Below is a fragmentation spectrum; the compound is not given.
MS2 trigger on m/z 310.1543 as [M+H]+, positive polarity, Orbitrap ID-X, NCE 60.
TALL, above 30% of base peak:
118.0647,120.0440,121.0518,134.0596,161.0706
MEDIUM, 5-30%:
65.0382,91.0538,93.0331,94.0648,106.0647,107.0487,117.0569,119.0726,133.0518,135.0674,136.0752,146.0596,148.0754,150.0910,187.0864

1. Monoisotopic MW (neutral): 309.1477
2. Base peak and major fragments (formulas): 161.0706 C9H9N2O+, 134.0596 C8H8NO+, 120.0440 C7H6NO+
3. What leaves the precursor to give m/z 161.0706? C9H11NO
4. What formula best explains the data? C18H19N3O2
5. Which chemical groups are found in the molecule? methoxy, aniline nitrogen, benzene ring, piperazine
6. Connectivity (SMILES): COc1ccccc1N1CCN(c2nc3ccccc3o2)CC1
